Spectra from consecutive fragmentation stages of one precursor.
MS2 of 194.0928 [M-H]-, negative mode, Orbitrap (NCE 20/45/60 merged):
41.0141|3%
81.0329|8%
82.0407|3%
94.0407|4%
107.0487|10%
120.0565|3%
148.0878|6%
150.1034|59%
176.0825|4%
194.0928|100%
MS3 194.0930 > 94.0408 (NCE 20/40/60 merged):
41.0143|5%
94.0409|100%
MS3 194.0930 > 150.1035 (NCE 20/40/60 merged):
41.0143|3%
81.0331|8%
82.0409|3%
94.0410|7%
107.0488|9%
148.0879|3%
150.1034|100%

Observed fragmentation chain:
C9H12N3O2- -(C5H8O2)-> C4H4N3-
C9H12N3O2- -(CO2)-> C8H12N3-
formula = C9H13N3O2
smiles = O=C(O)C1CCC(c2ncn[nH]2)CC1
